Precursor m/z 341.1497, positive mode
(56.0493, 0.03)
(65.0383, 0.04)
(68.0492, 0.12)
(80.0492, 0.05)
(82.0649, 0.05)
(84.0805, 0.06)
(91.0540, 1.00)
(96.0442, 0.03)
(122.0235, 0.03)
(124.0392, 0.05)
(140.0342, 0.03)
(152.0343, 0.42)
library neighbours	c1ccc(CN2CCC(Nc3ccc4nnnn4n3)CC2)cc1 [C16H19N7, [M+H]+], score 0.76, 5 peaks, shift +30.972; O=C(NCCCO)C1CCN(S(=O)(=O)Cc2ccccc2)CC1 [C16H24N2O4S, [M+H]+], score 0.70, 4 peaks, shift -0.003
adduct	[M+H]+
neutral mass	340.1423
candidate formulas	C10H22FN6O4P (0.0 ppm), C19H20N2O4 (+0.3 ppm), C12H20N8O2S (-1.7 ppm), C15H27F2O2PS (-3.9 ppm), C12H17FN8O3 (+4.9 ppm); 30 CHNOPSFCl formulas within 5 ppm
formula	C19H20N2O4
precursor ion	C19H21N2O4+
fragments	152.0343 C7H6NO3+; 124.0392 C6H6NO2+; 91.0540 C7H7+; 84.0805 C5H10N+; 68.0492 C4H6N+
rdbe	11
smiles	O=C(O)c1cncc(C(=O)N2CCC(COCc3ccccc3)C2)c1
instrument	Orbitrap ID-X
collision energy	NCE 60
